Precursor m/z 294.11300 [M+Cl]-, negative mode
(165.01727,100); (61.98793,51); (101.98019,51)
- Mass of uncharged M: 259.1433
- What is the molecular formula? C13H17N5O
- Instrument: Orbitrap ID-X
- Collision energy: 20% (normalized)
